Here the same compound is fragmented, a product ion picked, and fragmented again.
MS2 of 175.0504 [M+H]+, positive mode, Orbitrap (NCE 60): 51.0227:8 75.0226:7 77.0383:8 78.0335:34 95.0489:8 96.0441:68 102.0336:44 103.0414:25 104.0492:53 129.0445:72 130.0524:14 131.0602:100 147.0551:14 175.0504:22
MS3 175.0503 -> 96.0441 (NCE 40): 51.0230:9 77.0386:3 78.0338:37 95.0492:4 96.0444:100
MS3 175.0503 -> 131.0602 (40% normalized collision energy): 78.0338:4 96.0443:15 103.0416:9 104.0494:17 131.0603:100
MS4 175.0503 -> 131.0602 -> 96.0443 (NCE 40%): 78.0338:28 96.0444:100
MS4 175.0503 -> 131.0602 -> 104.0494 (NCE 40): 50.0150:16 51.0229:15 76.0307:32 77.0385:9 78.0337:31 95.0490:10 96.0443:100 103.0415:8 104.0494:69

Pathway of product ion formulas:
C9H7N2O2+ -(CO2)-> C8H7N2+ -(CHN)-> C7H6N+
formula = C9H6N2O2
smiles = O=C(O)c1ccnc2ccncc12
